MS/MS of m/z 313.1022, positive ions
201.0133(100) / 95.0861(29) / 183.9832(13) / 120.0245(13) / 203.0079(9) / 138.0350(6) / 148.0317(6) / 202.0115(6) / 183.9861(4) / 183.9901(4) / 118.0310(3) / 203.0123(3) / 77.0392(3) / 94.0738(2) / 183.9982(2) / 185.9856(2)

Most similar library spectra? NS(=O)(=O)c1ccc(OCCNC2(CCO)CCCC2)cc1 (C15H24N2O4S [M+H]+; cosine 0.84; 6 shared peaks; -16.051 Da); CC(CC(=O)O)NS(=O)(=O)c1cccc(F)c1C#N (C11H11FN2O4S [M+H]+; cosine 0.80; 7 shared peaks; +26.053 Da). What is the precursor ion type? [M+H]+. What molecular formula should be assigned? C14H17FN2O3S. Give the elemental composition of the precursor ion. C14H18FN2O3S+. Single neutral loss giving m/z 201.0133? C7H12O. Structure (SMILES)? CC1(CO)CCCC1NS(=O)(=O)c1cccc(F)c1C#N. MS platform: Bruker timsTOF Pro 2. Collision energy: 40 eV. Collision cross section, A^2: 161.4.
